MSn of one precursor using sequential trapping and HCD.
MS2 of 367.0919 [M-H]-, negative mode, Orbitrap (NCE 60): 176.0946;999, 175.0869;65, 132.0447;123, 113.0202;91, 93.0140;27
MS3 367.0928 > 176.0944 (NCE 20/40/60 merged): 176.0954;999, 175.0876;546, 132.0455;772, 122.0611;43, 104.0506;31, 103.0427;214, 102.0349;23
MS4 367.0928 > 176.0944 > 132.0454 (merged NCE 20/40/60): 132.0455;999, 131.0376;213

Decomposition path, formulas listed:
C17H17F2N2O3S- -(C7H5F2O2S)-> C10H12N2O- -(C2H6N)-> C8H6NO-
Formula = C17H18F2N2O3S
Smiles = CN(C)C(=O)Cc1ccc(NS(=O)(=O)Cc2cc(F)cc(F)c2)cc1
